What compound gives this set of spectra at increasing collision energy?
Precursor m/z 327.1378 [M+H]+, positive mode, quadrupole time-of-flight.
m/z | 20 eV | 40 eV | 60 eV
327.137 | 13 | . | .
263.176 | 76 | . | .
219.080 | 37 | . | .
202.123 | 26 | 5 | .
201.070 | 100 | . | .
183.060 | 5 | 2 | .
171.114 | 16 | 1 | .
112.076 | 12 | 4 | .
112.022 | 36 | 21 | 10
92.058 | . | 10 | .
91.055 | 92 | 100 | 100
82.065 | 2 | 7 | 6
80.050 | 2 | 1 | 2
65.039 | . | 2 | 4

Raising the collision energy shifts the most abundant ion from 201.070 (C8H13N2O2S+) to 91.055 (C7H7+).
Fragments: 219.080 C8H15N2O3S+; 201.070 C8H13N2O2S+; 171.114 C8H15N2O2+; 112.076 C6H10NO+; 112.022 C5H6NS+; 91.055 C7H7+
Formula: C15H22N2O4S
Smiles: N(CCO)C(=O)C1CCN(S(=O)(=O)Cc2ccccc2)CC1
